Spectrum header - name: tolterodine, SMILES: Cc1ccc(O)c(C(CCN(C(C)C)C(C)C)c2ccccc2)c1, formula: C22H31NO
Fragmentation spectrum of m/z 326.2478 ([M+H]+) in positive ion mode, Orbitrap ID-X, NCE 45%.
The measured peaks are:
60.081 18 <C3H10N+>; 72.081 67 <C4H10N+>; 86.097 2 <C5H12N+>; 91.054 17 <C7H7+>; 93.070 4 <C7H9+>; 102.128 8 <C6H16N+>; 117.070 24 <C9H9+>; 119.086 23 <C9H11+>; 121.065 86 <C8H9O+>; 129.070 2 <C10H9+>; 147.081 100 <C10H11O+>; 179.086 3 <C14H11+>; 182.073 5 <C13H10O+>; 197.097 67 <C14H13O+>; 284.202 19 <C19H26NO+>; 326.249 6 <C22H32NO+>
